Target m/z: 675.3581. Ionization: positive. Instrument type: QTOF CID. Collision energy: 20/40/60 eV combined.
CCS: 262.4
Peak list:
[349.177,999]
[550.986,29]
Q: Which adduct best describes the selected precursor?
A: [2M+Na]+
Q: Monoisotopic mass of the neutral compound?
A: 326.1855
Q: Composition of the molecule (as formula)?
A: C17H22N6O
Q: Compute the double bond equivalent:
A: 10
